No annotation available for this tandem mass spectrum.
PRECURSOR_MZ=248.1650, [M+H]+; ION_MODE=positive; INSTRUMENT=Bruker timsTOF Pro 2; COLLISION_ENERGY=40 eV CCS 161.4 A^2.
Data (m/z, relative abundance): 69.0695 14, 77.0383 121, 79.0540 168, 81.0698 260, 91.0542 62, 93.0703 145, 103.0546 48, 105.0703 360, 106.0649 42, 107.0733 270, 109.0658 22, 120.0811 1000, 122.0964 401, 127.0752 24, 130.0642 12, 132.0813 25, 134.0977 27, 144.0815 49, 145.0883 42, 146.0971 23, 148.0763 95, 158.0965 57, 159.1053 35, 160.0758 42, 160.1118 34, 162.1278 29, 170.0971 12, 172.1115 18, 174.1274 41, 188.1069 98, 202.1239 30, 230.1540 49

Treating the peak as [M+H]+ leaves a neutral of 248.1650 - 1.0073 = 247.1577 Da.
10 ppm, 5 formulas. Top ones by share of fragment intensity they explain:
C8H21N7S -0.8 ppm, 36%
C15H21NO2 +2.0 ppm, 100%
C8H18FN7O +8.2 ppm, 55%
Record: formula C15H21NO2; mass accuracy +2.0 ppm; RDBE 6; chosen by fragment support.
Annotated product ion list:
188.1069 C12H14NO+, loss of C3H8O
122.0964 C8H12N+, loss of C7H10O2
120.0811 C8H10N+, loss of C7H12O2
107.0733 C7H9N+, loss of C8H13O2
105.0703 C8H9+, loss of C7H13NO2
93.0703 C7H9+, loss of C8H13NO2
81.0698 C6H9+, loss of C9H13NO2
79.0540 C6H7+, loss of C9H15NO2
77.0383 C6H5+, loss of C9H17NO2; phenyl
Annotation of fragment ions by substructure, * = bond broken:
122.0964 *Nc1ccc(C)c(C)c1
120.0811 *Nc1ccc(C)c(C)c1
105.0703 *c1ccc(C)c(C)c1
Match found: C15H21NO2 / C(=O)(Nc1ccc(C)c(C)c1)C1CCOC(C)C1
